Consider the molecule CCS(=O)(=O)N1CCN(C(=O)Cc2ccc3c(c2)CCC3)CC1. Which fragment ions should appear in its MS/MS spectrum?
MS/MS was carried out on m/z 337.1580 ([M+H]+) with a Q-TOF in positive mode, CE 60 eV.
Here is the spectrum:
```text
[85.077,173],
[86.084,34],
[91.055,518],
[103.055,31],
[115.055,163],
[116.063,332],
[128.063,45],
[129.070,153],
[131.086,999]
```
